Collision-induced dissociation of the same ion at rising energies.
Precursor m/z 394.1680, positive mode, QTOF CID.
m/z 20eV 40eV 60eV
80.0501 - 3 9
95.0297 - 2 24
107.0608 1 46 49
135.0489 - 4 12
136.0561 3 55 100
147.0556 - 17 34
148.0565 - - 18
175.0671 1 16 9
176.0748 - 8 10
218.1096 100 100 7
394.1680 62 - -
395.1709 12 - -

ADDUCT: [M+H]+
FRAGMENTS: 218.1096 C12H13FN3+, 175.0671 C10H8FN2+, 147.0556 C8H7N2O+, 107.0608 C6H7N2+, 95.0297 C6H4F+
FORMULA: C21H20FN5O2
SMILES: COc1ccc(-c2noc(C(C)Nc3cnn(-c4ccccc4F)c3C)n2)cc1
